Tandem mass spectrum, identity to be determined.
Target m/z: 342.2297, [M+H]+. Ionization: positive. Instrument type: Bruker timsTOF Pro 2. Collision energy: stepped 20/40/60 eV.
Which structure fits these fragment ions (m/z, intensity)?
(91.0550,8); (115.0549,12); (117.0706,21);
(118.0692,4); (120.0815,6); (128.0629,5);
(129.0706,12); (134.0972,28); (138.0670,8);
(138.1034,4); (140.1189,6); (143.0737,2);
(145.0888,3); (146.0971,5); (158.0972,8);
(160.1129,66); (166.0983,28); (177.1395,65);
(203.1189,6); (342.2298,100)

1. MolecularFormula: C19H27N5O
2. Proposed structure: C1CN(C)C(c2ccccc2)C1NC(=O)Nc1c(C)nn(CC)c1C
